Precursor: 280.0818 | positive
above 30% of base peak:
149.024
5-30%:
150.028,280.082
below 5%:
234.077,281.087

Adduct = [M+H]+
Formula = C13H13NO6
Fragments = 234.077 C12H12NO4+; 149.024 C8H5O3+
Smiles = O=C(O)C1CN(C(=O)c2cccc3c2OCO3)CCO1
Name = 4-(1,3-dioxaindane-4-carbonyl)morpholine-2-carboxylic acid
Instrument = Bruker timsTOF Pro 2
Collision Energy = 20 eV
Ccs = 156.0
